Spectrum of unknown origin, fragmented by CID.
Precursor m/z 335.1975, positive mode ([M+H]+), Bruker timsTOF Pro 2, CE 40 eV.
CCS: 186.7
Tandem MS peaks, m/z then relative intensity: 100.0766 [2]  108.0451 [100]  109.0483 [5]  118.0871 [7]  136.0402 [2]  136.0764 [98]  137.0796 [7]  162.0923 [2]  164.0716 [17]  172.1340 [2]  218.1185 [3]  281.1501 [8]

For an [M+H]+ ion, the uncharged species has mass 335.1975 - 1.0073 = 334.1902 Da.
10 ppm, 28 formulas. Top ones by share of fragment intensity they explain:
C18H26N2O4 +2.9 ppm, 95%
C12H27N6O3P +6.0 ppm, 89%
C11H23FN8O3 +7.5 ppm, 89%
Most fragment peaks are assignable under C18H26N2O4, so it is kept (+2.9 ppm, RDBE 7).
Peak-by-peak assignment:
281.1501 C14H21N2O4+, loss of C4H6
164.0716 C9H10NO2+, loss of C9H17NO2
136.0764 C8H10NO+, loss of C10H17NO3
118.0871 C5H12NO2+, loss of C13H15NO2
108.0451 C6H6NO+, loss of C12H21NO3
Q: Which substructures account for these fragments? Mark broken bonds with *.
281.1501 *OCC1CN(C(=O)Cc2ccc(OCC)cn2)CCO1
164.0716 *C(=O)Cc1ccc(OCC)cn1
136.0764 *Cc1ccc(OCC)cn1
118.0871 *OCC1CN(*)CCO1
Correct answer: C1CC1COCC1CN(C(=O)Cc2ccc(OCC)cn2)CCO1 with formula C18H26N2O4
